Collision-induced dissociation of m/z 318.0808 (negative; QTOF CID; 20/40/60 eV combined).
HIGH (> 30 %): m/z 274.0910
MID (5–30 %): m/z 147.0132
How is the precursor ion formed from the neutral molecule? [M-H]-. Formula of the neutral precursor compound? C16H17NO4S. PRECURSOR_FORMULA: C16H16NO4S-. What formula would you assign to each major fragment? 274.0910 C15H16NO2S-. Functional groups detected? carboxylic acid; amide; benzene ring; thiophene. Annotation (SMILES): O=C(CC1CCCCO1)Nc1ccc2sc(C(=O)O)cc2c1. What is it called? 5-[2-(oxan-2-yl)acetamido]-1-benzothiophene-2-carboxylic acid.
